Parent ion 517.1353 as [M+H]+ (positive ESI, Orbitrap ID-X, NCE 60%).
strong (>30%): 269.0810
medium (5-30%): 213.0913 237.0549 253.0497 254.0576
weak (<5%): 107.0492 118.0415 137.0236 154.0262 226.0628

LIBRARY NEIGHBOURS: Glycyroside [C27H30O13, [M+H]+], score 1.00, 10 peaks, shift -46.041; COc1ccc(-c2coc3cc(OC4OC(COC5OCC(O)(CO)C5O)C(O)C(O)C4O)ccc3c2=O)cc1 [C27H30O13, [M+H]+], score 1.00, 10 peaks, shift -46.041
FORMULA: C25H24O12
PRECURSOR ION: C25H25O12+
CLASS: Phenylpropanoids and polyketides > Isoflavonoids > Isoflavonoid O-glycosides
NAME: Formononetin 7-O-glucoside-6''-O-malonate
SMILES: COc1ccc(-c2coc3cc(OC4OC(COC(=O)CC(=O)O)C(O)C(O)C4O)ccc3c2=O)cc1
MAIN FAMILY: Fabaceae
